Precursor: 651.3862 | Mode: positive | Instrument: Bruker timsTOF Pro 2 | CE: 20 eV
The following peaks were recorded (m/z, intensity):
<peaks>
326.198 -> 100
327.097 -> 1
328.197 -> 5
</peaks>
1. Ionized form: [2M+H]+
2. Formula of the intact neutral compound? C18H23N5O
3. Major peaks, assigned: 326.198 C18H24N5O+
